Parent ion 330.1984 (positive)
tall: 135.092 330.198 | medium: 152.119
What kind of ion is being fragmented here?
[M+H]+
Candidate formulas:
C21H28ClN (+0.3 ppm), C19H24FN3O (+2.4 ppm), C18H32ClNS (-9.9 ppm); 25 CHNOPSFCl formulas within 10 ppm
Anyone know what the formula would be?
C19H24FN3O
Assigned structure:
CC(CC(=O)NCc1cc2n(n1)CCCC2)Cc1cccc(F)c1
MS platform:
Bruker timsTOF Pro 2
CE:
20 eV
Collision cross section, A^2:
172.0
